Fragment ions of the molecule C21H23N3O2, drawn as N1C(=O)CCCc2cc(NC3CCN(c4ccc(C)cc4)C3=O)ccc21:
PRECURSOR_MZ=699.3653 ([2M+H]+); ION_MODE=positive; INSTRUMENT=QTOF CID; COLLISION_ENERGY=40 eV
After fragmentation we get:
#mass|I
120.0813|7
174.0920|3
203.1185|14
243.1129|5
350.1874|100
